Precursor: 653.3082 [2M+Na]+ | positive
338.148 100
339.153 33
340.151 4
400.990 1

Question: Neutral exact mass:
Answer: 315.1583
Question: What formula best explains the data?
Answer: C17H21N3O3
Question: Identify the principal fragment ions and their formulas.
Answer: 338.148 C17H21N3NaO3+
Question: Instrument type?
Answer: Bruker timsTOF Pro 2
Question: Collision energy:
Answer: 40 eV
Question: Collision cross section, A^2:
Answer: 241.2
